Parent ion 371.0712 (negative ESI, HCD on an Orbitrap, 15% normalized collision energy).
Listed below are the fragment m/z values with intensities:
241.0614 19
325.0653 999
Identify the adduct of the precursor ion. [M+HCOO]-
Precursor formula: C18H15N2O5S-
Give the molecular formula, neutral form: C17H14N2O3S
Groups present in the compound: amide, benzene ring, furan, thiophene
SMILES: O=C(NCc1ccco1)c1cccc(NC(=O)c2cccs2)c1
What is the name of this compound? N-(3-{[(2-furylmethyl)amino]carbonyl}phenyl)-2-thiophenecarboxamide
